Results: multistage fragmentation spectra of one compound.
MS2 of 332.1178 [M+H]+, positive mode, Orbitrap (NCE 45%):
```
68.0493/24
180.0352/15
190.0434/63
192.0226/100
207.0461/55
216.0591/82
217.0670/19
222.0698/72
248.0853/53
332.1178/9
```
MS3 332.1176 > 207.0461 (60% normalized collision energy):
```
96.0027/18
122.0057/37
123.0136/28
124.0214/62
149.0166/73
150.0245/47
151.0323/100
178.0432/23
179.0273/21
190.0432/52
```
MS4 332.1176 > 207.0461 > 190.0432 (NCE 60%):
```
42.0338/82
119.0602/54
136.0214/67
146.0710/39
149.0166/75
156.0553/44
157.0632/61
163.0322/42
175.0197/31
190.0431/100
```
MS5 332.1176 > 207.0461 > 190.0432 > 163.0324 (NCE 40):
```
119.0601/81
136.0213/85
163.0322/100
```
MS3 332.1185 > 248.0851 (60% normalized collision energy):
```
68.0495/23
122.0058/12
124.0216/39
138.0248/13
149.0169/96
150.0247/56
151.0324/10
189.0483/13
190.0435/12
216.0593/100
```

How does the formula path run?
C15H18N5O2S+ -(C6H9N2O)-> C9H9N3OS+ -(HO)-> C9H8N3S+ -(CHN)-> C8H7N2S+
C15H18N5O2S+ -(C3H4N2O)-> C12H14N3OS+
Formula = C15H17N5O2S
Smiles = COC1CC(c2nnc(C)o2)N(c2ncnc3sc(C)cc23)C1
